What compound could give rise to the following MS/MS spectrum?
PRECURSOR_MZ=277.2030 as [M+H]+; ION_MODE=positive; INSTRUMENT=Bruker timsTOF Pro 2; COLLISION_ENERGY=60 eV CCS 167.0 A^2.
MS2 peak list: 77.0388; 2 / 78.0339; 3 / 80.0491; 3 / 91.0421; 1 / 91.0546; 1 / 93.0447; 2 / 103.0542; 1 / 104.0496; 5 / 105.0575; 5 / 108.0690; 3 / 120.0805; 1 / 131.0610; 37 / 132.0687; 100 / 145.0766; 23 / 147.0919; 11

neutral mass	276.1950
precursor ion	C15H25N4O+
fragments	147.0919 C9H11N2+, 145.0766 C9H9N2+, 132.0687 C8H8N2+, 131.0610 C8H7N2+, 105.0575 C7H7N+, 104.0496 C7H6N+, 80.0491 C5H6N+
formula	C15H24N4O
rdbe	6
groups	urea; pyrimidine
smiles	CCN(C(=O)NC(c1nccc(C)n1)C1CC1)C(C)C
